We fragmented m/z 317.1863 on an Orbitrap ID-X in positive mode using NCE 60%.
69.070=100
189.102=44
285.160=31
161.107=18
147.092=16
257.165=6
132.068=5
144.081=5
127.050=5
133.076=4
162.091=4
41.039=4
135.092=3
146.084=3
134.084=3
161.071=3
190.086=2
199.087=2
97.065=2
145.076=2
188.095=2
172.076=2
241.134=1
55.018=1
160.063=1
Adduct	[M+H]+
Formula	C18H24N2O3
Neutral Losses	CH4O (methanol) to 285.160
Smiles	COCCN1C(=O)CCc2cc(NC(=O)C3CCCC3)ccc21
Name	N-[1-(2-METHOXYETHYL)-2-OXO-1,2,3,4-TETRAHYDROQUINOLIN-6-YL]CYCLOPENTANECARBOXAMIDE
